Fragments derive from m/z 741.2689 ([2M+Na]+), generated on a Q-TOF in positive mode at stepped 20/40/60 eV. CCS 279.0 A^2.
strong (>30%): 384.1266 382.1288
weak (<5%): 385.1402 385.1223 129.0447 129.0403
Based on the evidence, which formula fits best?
C19H22ClN3O2
Main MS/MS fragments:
382.1288 C19H22ClN3NaO2+
Structural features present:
amide; benzene ring; pyridine; piperazine; aryl chloride
Elucidated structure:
Cc1ccc(Cl)c(OC(C)C(=O)N2CCN(c3ccccn3)CC2)c1
